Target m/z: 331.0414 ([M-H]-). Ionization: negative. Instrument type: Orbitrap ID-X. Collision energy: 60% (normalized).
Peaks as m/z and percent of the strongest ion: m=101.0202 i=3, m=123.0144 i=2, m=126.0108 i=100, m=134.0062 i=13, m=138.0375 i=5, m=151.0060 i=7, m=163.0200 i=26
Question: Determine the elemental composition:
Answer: C15H13ClN4OS
Question: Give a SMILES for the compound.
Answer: Cn1c(=NNC(=O)Nc2ccc(Cl)cc2)sc2ccccc21
